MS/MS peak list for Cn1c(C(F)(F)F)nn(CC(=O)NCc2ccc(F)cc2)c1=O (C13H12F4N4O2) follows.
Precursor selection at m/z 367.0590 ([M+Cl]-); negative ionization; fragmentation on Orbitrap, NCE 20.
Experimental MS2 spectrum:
44.9976|4,144.0449|19 "C9H6NO-",145.0483|17,309.0675|100
